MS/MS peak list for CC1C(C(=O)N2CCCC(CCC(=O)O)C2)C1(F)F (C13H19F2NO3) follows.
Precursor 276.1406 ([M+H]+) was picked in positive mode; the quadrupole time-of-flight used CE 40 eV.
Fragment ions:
strong (>30%): 96.082 140.108
medium (5-30%): 119.031
weak (<5%): 71.030 81.071 95.086 99.025 158.118
Collision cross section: 156.1
